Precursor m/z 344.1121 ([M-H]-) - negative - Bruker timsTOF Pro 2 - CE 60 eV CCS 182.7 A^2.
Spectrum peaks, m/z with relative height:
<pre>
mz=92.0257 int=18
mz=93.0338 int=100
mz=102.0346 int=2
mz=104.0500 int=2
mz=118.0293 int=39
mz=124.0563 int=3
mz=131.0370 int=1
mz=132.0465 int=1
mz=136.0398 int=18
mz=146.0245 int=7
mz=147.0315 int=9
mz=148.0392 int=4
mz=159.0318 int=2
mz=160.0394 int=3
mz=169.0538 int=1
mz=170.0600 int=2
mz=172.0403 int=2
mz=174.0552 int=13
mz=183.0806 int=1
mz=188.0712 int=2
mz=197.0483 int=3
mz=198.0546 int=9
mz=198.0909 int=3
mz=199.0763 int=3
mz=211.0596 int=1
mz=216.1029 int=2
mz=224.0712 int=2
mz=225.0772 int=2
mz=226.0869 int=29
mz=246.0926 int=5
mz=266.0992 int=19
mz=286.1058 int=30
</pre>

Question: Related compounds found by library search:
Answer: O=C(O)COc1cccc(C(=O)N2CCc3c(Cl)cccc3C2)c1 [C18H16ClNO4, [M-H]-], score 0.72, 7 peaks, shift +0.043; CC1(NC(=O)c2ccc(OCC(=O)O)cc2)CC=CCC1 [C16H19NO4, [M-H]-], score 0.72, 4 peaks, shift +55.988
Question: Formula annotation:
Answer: C16H18F3NO4
Question: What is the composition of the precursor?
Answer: C16H17F3NO4-
Question: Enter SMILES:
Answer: O=C(O)COc1cccc(C(=O)NC2CCCCC2C(F)(F)F)c1
